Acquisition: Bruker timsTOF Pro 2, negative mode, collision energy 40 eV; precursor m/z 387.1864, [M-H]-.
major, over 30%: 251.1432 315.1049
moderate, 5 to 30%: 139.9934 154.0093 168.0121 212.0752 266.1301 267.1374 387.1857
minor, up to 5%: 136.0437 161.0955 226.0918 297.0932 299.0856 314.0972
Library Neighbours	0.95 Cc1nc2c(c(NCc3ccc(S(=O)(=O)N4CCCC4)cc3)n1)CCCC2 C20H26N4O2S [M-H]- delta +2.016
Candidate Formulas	C20H28N4O2S (+1.0 ppm), C21H29N2O3P (+5.4 ppm), C16H34ClFN2O3S (-6.7 ppm), C17H29ClF4N2O (+8.3 ppm); 84 CHNOPSFCl formulas within 10 ppm
Formula	C20H28N4O2S
Precursor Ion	C20H27N4O2S-
Fragments	315.1049 C16H17N3O2S-, 314.0972 C16H16N3O2S-, 212.0752 C10H14NO2S-, 168.0121 C7H6NO2S-, 136.0437 C4H10NO2S-
Smiles	Cc1nc2c(c(NCc3ccc(S(=O)(=O)N(C)C(C)C)cc3)n1)CCCC2
Name	N-methyl-4-{[(2-methyl-5,6,7,8-tetrahydroquinazolin-4-yl)amino]methyl}-N-(propan-2-yl)benzene-1-sulfonamide
